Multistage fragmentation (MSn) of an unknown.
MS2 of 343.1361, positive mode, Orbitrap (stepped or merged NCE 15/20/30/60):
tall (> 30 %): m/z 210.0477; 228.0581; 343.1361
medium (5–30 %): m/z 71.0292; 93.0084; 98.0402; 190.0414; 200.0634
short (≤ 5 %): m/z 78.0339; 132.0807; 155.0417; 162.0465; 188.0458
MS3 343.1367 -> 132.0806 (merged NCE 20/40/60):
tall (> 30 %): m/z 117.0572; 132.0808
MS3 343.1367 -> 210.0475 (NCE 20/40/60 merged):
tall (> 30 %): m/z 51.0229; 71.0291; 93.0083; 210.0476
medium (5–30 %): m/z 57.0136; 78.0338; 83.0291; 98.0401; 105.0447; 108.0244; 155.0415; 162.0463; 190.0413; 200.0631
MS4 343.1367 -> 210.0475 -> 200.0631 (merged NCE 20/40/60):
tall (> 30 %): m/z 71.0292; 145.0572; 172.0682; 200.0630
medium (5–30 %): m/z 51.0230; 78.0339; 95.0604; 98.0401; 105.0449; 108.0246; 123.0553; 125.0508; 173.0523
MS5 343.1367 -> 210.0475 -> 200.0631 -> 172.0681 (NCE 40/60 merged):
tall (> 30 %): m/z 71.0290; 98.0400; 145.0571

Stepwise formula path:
C18H17F2N4O+ -(C9H7F2N3O)-> C9H10N+
C18H17F2N4O+ -(C9H11N)-> C9H6F2N3O+
{"adduct": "[M+H]+", "formula": "C18H16F2N4O", "smiles": "c1cccc2c1CCN(C(=O)c1cnn3c(C(F)F)cc(C)nc13)C2"}
